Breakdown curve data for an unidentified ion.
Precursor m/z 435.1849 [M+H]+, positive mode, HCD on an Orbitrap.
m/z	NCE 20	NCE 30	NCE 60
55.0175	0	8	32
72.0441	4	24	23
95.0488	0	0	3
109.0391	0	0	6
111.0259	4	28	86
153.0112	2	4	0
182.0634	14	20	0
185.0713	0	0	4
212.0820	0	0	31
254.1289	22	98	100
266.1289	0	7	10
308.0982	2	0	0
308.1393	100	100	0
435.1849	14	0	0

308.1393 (C18H18N3O2+) rules the low-energy spectrum, and 254.1289 (C15H16N3O+) rules the high-energy one.
- Annotate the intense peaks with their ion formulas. 308.1393 C18H18N3O2+, 266.1289 C16H16N3O+, 254.1289 C15H16N3O+, 212.0820 C12H10N3O+, 182.0634 C9H12NOS+, 111.0259 C6H7S+, 72.0441 C3H6NO+, 55.0175 C3H3O+
- Formula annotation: C24H26N4O2S
- Compound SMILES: CC(C)c1ccc(-c2cc3c(=O)n(CCC(=O)NCCc4cccs4)ccn3n2)cc1
